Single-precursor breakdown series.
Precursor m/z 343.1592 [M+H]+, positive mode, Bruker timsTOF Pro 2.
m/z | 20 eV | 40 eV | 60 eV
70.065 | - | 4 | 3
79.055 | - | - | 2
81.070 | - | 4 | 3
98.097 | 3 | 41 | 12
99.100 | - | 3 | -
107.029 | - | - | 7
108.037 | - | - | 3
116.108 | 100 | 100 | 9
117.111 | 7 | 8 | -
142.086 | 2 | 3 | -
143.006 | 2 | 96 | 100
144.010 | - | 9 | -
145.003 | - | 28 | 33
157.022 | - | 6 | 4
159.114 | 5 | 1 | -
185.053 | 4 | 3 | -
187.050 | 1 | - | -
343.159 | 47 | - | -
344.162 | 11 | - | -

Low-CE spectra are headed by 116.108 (C6H14NO+); high-CE spectra are headed by 143.006 (C7H5ClF+).
{"fragments": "143.006 C7H5ClF+; 116.108 C6H14NO+; 98.097 C6H12N+", "formula": "C17H24ClFN2O2", "smiles": "CC(C)C(NC(=O)N1CCCC(CO)C1)c1ccc(Cl)cc1F"}
